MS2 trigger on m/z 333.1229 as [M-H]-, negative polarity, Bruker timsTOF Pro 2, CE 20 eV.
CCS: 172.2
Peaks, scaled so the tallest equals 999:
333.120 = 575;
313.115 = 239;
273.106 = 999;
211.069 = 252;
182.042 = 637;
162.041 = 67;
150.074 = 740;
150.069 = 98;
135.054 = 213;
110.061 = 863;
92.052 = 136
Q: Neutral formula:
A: C15H18F4N2O2
Q: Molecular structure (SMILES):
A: FC(F)C1(O)CCN(C(=O)NC(C)c2ccc(F)cc2F)CC1
Q: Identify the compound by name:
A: 4-(difluoromethyl)-N-[(1S)-1-(2,4-difluorophenyl)ethyl]-4-hydroxypiperidine-1-carboxamide
